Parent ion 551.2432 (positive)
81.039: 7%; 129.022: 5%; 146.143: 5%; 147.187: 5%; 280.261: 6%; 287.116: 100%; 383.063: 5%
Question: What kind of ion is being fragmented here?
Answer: [2M+Na]+
Question: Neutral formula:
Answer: C14H17FN2O2
Question: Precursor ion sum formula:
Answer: C28H34F2N4NaO4+
Question: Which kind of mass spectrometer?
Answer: Bruker timsTOF Pro 2
Question: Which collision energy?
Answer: stepped 20/40/60 eV
Question: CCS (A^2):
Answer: 283.7
